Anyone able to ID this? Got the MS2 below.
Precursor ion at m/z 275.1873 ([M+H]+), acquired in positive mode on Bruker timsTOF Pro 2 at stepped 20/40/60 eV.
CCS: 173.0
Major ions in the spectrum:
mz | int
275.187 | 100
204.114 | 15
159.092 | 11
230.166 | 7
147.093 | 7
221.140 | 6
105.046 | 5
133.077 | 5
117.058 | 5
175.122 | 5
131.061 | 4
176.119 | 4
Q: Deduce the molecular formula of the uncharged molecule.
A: C15H22N4O
Q: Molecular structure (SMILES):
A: NC(=O)c1cc(N2CCC(NCC3CC3)CC2)ccn1
Q: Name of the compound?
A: 4-{4-[(cyclopropylmethyl)amino]piperidin-1-yl}pyridine-2-carboxamide
